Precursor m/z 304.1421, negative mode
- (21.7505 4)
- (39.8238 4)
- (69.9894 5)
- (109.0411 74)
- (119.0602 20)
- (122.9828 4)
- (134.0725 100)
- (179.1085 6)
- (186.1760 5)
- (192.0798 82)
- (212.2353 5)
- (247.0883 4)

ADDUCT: [M-H]-
NEUTRAL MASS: 305.1488
FORMULA: C14H19N5O3
PRECURSOR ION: C14H18N5O3-
RDBE: 8
GROUPS: amide; pyrazole
SMILES: CCn1cc(OC2COCC2NC(=O)c2n[nH]cc2C)cn1
NAME: N-[(3S,4S)-4-[(1-ethyl-1H-pyrazol-4-yl)oxy]oxolan-3-yl]-4-methyl-1H-pyrazole-3-carboxamide
INSTRUMENT: Bruker timsTOF Pro 2
COLLISION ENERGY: 40 eV
CCS: 176.9
